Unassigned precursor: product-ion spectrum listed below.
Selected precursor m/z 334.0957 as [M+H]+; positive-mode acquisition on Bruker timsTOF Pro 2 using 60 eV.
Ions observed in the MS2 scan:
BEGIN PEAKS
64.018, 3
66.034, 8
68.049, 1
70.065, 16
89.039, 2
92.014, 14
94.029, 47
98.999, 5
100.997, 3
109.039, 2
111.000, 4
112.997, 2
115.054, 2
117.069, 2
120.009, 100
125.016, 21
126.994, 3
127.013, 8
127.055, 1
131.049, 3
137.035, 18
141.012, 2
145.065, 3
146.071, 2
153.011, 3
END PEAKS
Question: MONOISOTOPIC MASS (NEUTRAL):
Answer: 333.0880
Question: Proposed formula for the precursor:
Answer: C16H17ClN3O3+
Question: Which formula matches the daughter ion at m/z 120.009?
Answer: C6H2NO2+
Question: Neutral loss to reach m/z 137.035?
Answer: C10H12ClNO
Question: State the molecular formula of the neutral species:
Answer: C16H16ClN3O3
Question: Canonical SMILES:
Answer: NC(=O)c1c[nH]c(C(=O)N2CCC(Oc3cccc(Cl)c3)C2)c1
